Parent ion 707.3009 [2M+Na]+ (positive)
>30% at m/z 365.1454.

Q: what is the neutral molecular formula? C17H21F3N2O2
Instrument: Bruker timsTOF Pro 2
Collision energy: 40 eV
Collision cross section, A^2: 251.8
